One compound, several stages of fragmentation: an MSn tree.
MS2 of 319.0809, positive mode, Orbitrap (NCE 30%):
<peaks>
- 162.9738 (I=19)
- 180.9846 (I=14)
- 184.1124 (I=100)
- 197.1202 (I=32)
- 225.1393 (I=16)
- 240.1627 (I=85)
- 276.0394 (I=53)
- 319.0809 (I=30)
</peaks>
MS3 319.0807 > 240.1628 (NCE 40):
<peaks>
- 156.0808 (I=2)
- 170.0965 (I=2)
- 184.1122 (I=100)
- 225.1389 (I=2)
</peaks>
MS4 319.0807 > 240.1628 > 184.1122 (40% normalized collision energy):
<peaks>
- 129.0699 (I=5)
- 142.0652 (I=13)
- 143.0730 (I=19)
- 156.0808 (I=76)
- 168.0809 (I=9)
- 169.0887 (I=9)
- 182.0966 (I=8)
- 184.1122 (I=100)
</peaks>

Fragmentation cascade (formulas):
C16H20BrN2+ -(Br)-> C16H20N2+ -(C3H6N)-> C13H14N+
- Which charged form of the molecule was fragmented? [M+H]+
- Composition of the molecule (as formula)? C16H19BrN2
- Which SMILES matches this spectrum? CCN1CCn2c3c(c4cc(Br)ccc42)CCCC31
- Molecule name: Antidepressant agent 1
